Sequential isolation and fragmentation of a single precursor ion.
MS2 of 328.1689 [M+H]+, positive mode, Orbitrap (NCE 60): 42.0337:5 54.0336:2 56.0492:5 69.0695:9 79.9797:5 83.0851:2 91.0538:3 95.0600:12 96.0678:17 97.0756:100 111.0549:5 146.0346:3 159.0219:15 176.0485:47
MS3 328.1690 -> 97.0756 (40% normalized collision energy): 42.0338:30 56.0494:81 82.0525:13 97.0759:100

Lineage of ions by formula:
C15H26N3O3S+ -(C10H17NO3S)-> C5H9N2+
formula	C15H25N3O3S
smiles	Cc1nn(C)cc1S(=O)(=O)NC(=O)CC1CCC(C)(C)CC1
